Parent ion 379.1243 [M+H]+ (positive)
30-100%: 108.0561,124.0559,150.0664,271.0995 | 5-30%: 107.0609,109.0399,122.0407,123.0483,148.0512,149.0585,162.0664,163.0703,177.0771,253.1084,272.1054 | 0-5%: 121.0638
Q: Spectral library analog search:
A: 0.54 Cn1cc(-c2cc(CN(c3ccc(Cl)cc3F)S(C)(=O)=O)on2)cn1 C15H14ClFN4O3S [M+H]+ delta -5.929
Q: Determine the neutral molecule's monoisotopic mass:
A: 378.1162
Q: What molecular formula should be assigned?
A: C17H19FN4O3S
Q: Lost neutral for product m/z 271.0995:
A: C3H8O2S
Q: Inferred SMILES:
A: c1ccc(N(Cc2cc(-c3cnn(C)c3)no2)S(=O)(=O)C(C)C)c(F)c1
Q: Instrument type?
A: Bruker timsTOF Pro 2
Q: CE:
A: 40 eV
Q: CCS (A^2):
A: 189.8
